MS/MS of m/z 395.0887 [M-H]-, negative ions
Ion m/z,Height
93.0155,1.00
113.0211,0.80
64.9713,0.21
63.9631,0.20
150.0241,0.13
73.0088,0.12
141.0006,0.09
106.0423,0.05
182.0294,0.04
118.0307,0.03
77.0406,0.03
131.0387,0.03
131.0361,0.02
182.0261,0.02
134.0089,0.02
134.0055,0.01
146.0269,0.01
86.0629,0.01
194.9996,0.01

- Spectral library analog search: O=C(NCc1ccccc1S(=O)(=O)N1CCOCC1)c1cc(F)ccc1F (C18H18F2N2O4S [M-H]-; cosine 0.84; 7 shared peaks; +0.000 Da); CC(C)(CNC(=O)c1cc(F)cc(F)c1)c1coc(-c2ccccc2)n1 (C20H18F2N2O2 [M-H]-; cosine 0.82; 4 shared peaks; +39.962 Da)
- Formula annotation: C18H18F2N2O4S
- Give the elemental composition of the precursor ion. C18H17F2N2O4S-
- Label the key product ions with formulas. 150.0241 C4H8NO3S-; 113.0211 C6H3F2-; 73.0088 C6H-; 64.9713 HO2S-; 63.9631 O2S-
- Connectivity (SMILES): O=C(NCc1ccccc1S(=O)(=O)N1CCOCC1)c1cc(F)cc(F)c1
- Instrument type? Bruker timsTOF Pro 2
- Collision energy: 60 eV
- CCS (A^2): 185.8
